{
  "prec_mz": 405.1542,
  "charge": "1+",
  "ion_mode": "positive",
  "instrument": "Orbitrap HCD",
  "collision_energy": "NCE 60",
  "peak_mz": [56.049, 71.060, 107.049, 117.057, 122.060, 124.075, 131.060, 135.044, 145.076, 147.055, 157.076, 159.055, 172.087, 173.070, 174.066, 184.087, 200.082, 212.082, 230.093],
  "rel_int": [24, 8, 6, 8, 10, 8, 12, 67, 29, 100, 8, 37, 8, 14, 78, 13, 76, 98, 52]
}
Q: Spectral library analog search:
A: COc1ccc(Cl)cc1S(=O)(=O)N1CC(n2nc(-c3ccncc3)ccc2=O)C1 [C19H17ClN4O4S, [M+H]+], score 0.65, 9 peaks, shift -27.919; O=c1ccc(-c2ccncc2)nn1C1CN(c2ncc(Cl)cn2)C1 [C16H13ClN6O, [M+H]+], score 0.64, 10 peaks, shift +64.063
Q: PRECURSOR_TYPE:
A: [M+H]+
Q: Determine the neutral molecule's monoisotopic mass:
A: 404.1485
Q: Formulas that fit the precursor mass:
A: C12H26FN4O8P (-0.8 ppm), C19H30Cl2N2OS (+3.3 ppm), C18H25FO9 (-3.3 ppm), C22H20N4O4 (-3.8 ppm); 78 CHNOPSFCl formulas within 5 ppm
Q: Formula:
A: C22H20N4O4
Q: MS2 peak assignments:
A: 212.082 C12H10N3O+, 200.082 C11H10N3O+, 184.087 C11H10N3+, 174.066 C9H8N3O+, 172.087 C10H10N3+, 135.044 C8H7O2+, 122.060 C7H8NO+, 56.049 C3H6N+
Q: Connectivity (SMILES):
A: O=C(CC1COc2ccccc2O1)N1CC(n2nc(-c3ccncc3)ccc2=O)C1
